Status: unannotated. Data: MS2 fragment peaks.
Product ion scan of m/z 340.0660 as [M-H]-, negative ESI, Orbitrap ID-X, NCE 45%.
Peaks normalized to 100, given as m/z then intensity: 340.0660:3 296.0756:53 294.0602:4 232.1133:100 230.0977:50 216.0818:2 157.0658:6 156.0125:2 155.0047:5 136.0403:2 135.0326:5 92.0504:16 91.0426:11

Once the [M-H]- adduct is accounted for, M = 340.0660 + 1.0073 = 341.0733 Da.
46 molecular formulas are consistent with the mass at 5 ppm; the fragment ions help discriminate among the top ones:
C15H16FNO5S -0.1 ppm, 99%
C9H17FN5O4PS +2.9 ppm, 100%
C18H15NO4S +3.2 ppm, 100%
Tied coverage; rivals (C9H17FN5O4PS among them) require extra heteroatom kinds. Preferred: C18H15NO4S, +3.2 ppm, RDBE 12.
Subformula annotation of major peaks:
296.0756 C17H14NO2S-, loss of carbon dioxide (CO2)
294.0602 C17H12NO2S-, loss of formic acid (or H2O + CO) (CH2O2)
155.0047 C6H5NO2S-, loss of C12H9O2
135.0326 C7H5NO2-, loss of C11H9O2S
92.0504 C6H6N-, loss of C12H8O4S
91.0426 C6H5N-, loss of C12H9O4S
Observed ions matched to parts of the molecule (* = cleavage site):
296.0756 *c1ccccc1NS(=O)(=O)c1ccc(C)c2ccccc12
294.0602 *c1ccccc1NS(=O)(=O)c1ccc(C)c2ccccc12
155.0047 *c1ccccc1NS(*)(=O)=O
135.0326 *Nc1ccccc1C(=O)O
Hit: 2-{[(4-methyl-1-naphthyl)sulfonyl]amino}benzoic acid, C18H15NO4S, Cc1ccc(S(=O)(=O)Nc2ccccc2C(=O)O)c2ccccc12
